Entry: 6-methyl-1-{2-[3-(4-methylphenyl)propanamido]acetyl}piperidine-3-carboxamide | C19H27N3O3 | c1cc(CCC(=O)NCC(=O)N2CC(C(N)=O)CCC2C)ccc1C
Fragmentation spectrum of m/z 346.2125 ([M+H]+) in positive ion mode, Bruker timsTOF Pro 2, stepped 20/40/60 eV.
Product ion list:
Small | 91.055 [C7H7+],176.108 [C11H14NO+]
Medium | 98.097 [C6H12N+],105.071 [C8H9+],114.092 [C6H12NO+],119.087 [C9H11+],126.092 [C7H12NO+],147.081 [C10H11O+],166.087 [C9H12NO2+],183.113 [C9H15N2O2+],200.140 [C9H18N3O2+],204.103 [C12H14NO2+],346.213 [C19H28N3O3+]
Large | 143.119 [C7H15N2O+]
CCS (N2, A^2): 177.2
